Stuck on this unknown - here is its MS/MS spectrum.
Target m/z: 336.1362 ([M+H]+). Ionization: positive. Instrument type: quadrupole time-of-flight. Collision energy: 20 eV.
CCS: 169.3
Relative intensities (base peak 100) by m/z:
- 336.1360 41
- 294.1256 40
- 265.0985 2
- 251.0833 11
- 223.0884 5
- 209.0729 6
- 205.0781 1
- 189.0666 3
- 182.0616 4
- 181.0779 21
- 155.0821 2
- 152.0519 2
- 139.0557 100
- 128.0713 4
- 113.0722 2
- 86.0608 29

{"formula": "C16H18FN3O4", "name": "1-(2-{3-[(2-fluoro-4-methoxyphenyl)methyl]-1,2,4-oxadiazol-5-yl}morpholin-4-yl)ethan-1-one", "smiles": "COc1ccc(Cc2noc(C3CN(C(C)=O)CCO3)n2)c(F)c1"}
